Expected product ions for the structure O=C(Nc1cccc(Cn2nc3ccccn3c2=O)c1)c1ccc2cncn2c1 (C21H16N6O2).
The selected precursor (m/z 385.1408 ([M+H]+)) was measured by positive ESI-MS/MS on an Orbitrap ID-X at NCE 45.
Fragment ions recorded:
mass/charge	251.1049	250.0973	249.0894	248.0815	247.0738	223.0863	222.1024	196.0753	195.0914	148.0501	145.0393	136.0501	132.0441
I	3	39	11	100	14	11	4	2	4	3	4	2	4
